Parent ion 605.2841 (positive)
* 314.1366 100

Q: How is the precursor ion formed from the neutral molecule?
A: [2M+Na]+
Q: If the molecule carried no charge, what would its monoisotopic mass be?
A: 291.1471
Q: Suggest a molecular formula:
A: C16H21NO4
Q: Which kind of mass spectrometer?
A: Bruker timsTOF Pro 2
Q: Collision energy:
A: stepped 20/40/60 eV
Q: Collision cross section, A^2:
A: 231.2
